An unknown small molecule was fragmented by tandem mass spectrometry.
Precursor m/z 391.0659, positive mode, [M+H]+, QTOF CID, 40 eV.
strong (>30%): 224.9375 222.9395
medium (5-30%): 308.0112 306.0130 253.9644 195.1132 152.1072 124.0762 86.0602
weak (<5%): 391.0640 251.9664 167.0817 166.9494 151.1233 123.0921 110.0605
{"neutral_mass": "390.0579", "formula": "C18H19BrN2O3", "rdbe": "10", "groups": "amide; lactam; benzene ring; piperidine; furan; aryl bromide", "smiles": "O=C(c1cc2cc(Br)ccc2o1)N1CCC(N2CCCC2=O)CC1"}
